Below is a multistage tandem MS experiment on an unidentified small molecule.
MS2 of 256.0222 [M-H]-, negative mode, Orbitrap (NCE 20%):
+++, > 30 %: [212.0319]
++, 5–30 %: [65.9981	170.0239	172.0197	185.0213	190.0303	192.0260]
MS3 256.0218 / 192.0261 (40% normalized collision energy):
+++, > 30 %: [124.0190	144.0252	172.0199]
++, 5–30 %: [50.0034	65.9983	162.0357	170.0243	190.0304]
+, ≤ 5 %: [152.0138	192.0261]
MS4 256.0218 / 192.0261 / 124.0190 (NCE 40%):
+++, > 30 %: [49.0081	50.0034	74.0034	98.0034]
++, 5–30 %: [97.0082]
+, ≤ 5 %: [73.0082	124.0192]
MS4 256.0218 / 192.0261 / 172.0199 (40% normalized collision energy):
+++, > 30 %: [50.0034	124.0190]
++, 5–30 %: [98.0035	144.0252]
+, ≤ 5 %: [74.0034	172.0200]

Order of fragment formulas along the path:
C11H5F3NO3-, minus CHFO2 gives C10H4F2NO-, minus CH2F2O gives C9H2N-
C11H5F3NO3-, minus CHFO2 gives C10H4F2NO-, minus FH gives C10H3FNO-
Q: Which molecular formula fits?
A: C11H6F3NO3
Q: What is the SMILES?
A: O=C(O)c1cnoc1-c1ccccc1C(F)(F)F
